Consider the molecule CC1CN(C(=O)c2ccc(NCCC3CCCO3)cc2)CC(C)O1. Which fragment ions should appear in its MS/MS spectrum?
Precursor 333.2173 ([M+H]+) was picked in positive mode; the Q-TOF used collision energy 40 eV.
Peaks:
# mz	Abund	label
105.034	4	C7H5O+
120.045	3	C7H6NO+
132.045	10	C8H6NO+
218.118	100	C13H16NO2+
247.145	8	C14H19N2O2+
